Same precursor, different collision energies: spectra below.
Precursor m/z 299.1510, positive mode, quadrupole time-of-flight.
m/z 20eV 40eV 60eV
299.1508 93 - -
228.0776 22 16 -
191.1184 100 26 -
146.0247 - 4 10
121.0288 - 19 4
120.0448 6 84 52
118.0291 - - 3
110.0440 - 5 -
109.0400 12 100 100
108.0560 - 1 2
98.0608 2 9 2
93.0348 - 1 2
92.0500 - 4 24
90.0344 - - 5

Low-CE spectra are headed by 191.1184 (C11H15N2O+); high-CE spectra are headed by 109.0400 (C5H5N2O+).
Adduct: [M+H]+
Formula: C16H18N4O2
Smiles: Cc1cc(C(=O)Nc2ccc(C(=O)N3CCCC3)cc2)[nH]n1
Name: 3-methyl-N-[4-(pyrrolidine-1-carbonyl)phenyl]-1H-pyrazole-5-carboxamide
